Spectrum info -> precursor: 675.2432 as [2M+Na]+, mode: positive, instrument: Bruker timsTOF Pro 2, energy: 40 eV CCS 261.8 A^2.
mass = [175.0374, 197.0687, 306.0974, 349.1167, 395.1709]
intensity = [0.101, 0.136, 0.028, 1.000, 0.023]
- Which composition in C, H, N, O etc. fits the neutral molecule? C18H18N2O4
- Which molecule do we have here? 6-[(2-cyclopropyl-1,3-benzoxazol-5-yl)carbamoyl]cyclohex-3-ene-1-carboxylic acid
- What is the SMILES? O=C(O)C1CC=CCC1C(=O)Nc1ccc2oc(C3CC3)nc2c1
